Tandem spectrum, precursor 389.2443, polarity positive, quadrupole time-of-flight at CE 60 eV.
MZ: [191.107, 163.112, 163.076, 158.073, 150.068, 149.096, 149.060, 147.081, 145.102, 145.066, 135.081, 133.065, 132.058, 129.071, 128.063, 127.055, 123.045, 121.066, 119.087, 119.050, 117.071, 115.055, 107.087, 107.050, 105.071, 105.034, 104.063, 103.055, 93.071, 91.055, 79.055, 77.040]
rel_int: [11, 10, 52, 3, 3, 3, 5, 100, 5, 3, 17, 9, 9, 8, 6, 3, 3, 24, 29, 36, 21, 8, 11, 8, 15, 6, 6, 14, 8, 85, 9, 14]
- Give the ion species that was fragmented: [M+H]+
- Formula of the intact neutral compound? C22H32N2O4
- Which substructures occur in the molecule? amide, tertiary amine, benzene ring, piperidine, morpholine
- Compound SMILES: CCOc1cc2c(cc1CN1CCC(C(=O)N3CCOCC3)CC1)OC(C)C2
